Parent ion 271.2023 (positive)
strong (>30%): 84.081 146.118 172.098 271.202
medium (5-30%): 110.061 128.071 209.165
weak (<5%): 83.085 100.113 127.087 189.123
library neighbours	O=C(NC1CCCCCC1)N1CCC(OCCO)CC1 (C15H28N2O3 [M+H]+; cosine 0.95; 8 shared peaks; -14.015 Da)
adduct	[M+H]+
candidate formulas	C14H26N2O3 (+2.5 ppm), C12H23FN6 (-6.7 ppm), C14H26F4 (-7.6 ppm), C7H23FN8O2 (+8.2 ppm)
formula	C14H26N2O3
groups	alcohol; urea; piperidine
name	3-(2-hydroxyethoxy)-N-[(1-methylcyclobutyl)methyl]piperidine-1-carboxamide
smiles	CC1(CNC(=O)N2CCCC(OCCO)C2)CCC1
instrument	Bruker timsTOF Pro 2
collision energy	20 eV
ccs	164.4
